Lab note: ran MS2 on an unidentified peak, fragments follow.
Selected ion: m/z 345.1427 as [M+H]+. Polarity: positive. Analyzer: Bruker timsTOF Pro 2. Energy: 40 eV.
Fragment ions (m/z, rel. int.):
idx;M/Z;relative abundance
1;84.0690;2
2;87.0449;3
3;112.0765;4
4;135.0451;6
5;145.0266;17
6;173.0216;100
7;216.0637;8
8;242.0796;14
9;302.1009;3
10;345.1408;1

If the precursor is [M+H]+, then M = 345.1427 - 1.0073 = 344.1354 Da.
We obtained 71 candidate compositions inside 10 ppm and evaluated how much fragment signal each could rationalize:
C11H17FN8O4 -0.7 ppm, 100%
C16H19F3N2O3 +1.9 ppm, 100%
C14H16N8O3 +2.6 ppm, 100%
C18H20N2O5 -5.2 ppm, 100%
Candidates C16H19F3N2O3 and C14H16N8O3 share identical fragment coverage; final call C16H19F3N2O3 (+1.9 ppm, RDBE 7).
Going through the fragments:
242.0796 C12H11F3NO+, loss of C4H9NO2
216.0637 C10H9F3NO+, loss of C6H11NO2
173.0216 C8H4F3O+, loss of C8H16N2O2
145.0266 C7H4F3+, loss of C9H16N2O3
112.0765 C6H10NO+, loss of C10H10F3NO2
Bond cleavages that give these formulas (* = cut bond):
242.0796 *CCN(CC*)C(=O)c1ccc(C(F)(F)F)cc1
173.0216 *C(=O)c1ccc(C(F)(F)F)cc1
145.0266 *c1ccc(C(F)(F)F)cc1
All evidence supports C16H19F3N2O3 with the connectivity O=C(O)CCCN1CCN(C(=O)c2ccc(C(F)(F)F)cc2)CC1.
